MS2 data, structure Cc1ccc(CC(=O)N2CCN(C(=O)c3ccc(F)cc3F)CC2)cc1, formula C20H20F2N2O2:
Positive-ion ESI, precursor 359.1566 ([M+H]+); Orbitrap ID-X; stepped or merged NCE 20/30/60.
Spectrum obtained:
{"mz": [227.099, 141.014, 105.070, 184.057, 359.156, 79.054],
 "i": [100.0, 88.1, 57.6, 12.5, 7.3, 3.3],
 "ion": ["C11H13F2N2O+", "C7H3F2O+", "C8H9+", "C9H8F2NO+", "C20H21F2N2O2+", "C6H7+"]}
